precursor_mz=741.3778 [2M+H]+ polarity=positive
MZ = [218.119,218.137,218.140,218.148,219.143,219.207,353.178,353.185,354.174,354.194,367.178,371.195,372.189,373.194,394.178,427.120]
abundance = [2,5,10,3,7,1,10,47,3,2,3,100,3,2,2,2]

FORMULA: C17H22N8O2
GROUPS: amide
NAME: 5-(methylamino)-N-{2-[5-(methylamino)pyrazine-2-amido]cyclopentyl}pyrazine-2-carboxamide
SMILES: CNc1cnc(C(=O)NC2CCCC2NC(=O)c2cnc(NC)cn2)cn1
INSTRUMENT: Bruker timsTOF Pro 2
COLLISION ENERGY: 40 eV
